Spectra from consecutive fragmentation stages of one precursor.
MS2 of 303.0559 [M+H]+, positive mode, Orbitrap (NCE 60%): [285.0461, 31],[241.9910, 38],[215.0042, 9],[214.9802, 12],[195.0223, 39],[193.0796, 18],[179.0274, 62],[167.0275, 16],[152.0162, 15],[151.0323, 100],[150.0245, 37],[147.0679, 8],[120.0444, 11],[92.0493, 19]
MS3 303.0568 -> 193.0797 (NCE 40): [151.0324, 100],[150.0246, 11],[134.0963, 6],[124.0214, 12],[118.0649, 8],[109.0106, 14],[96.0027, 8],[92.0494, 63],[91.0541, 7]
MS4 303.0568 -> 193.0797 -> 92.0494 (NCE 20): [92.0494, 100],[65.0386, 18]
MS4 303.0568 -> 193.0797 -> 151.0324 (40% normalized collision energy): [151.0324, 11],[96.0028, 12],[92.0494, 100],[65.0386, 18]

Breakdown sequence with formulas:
C11H16N2O4PS+ -(CH3O4P)-> C10H13N2S+ -(C3H6)-> C7H7N2S+
- what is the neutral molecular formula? C11H15N2O4PS
- Write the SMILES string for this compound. OP(=O)(O)c1ccc(-c2nc(N)sc2CC(C)C)o1
